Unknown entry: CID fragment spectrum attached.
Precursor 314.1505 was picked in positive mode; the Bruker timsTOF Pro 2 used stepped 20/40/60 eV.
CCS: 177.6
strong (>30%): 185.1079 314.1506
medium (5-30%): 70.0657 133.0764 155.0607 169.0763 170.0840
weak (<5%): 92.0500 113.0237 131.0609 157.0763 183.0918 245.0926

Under [M+H]+, neutral M equals 314.1505 - 1.0073 = 313.1432 Da.
35 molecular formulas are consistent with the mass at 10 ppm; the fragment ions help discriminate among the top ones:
C17H19N3O3 +1.9 ppm, 100%
C15H24NO4P -3.4 ppm, 100%
C15H16FN7 -6.1 ppm, 98%
Fragment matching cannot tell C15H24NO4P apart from C17H19N3O3; the correct formula is C17H19N3O3 (+1.9 ppm, RDBE 10).
Fragment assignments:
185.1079 C12H13N2+, loss of C5H7NO3
183.0918 C12H11N2+, loss of C5H9NO3
170.0840 C11H10N2+, loss of C6H10NO3
169.0763 C11H9N2+, loss of C6H11NO3
155.0607 C10H7N2+, loss of C7H13NO3
133.0764 C8H9N2+, loss of C9H11NO3
70.0657 C4H8N+, loss of C13H12N2O3; pyrrolinium (proline/pyrrolidine immonium)
Interpreted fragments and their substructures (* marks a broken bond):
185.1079 *CCCC(*)c1nc2ccccc2n1C
183.0918 *CCCC(*)c1nc2ccccc2n1C
170.0840 *CCC(*)c1nc2ccccc2n1C
169.0763 *CCC(*)c1nc2ccccc2n1C
Our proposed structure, Cn1c(C2CCCN2C(=O)C2CC2C(=O)O)nc2ccccc21, matches the formula C17H19N3O3.
